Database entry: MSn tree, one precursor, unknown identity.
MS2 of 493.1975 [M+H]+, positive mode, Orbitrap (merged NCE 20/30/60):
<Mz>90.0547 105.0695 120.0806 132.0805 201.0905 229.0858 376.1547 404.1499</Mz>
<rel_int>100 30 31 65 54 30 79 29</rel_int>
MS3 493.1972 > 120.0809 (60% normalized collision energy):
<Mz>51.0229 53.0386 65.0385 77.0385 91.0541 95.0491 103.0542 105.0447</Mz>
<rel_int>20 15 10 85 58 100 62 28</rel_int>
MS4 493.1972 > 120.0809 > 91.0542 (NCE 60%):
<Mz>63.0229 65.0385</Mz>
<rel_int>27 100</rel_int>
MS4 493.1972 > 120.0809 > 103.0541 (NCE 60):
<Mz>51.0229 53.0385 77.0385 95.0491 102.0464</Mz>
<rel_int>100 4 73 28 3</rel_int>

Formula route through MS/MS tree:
C27H29N2O7+ -(C19H19NO7)-> C8H10N+ -(CH3N)-> C7H7+
C27H29N2O7+ -(C19H19NO7)-> C8H10N+ -(H3N)-> C8H7+
1. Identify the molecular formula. C27H28N2O7
2. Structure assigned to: EiM07-17364
3. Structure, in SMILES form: Cc1c(OCC(=O)NC(Cc2ccccc2)C(=O)NCCC(=O)O)ccc2c3c(c(=O)oc12)CCC3
